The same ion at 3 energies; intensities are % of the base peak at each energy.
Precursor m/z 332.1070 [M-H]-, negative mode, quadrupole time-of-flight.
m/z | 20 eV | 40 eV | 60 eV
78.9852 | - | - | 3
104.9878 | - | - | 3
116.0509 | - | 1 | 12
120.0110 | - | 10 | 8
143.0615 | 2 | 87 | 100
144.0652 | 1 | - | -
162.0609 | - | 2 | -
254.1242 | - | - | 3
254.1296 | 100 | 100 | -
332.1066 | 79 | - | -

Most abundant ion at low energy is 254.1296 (C15H16N3O-); at high energy it is 143.0615 (C9H7N2-).
Neutral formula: C16H19N3O3S
Annotation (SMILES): C1CC(C(=O)Nc2cnc3ccccc3c2)CN(S(C)(=O)=O)C1
